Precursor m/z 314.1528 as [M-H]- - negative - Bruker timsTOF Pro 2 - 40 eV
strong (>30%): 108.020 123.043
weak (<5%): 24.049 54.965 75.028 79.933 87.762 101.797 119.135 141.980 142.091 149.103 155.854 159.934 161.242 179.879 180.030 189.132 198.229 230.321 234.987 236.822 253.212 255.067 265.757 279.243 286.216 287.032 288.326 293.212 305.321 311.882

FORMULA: C17H21N3O3
FRAGMENTS: 255.067 C13H9N3O3-
GROUPS: amide; methoxy; benzene ring; pyrazole
SMILES: O=C(CCOc1ccccc1OC)Nc1c2c(nn1C)CCC2
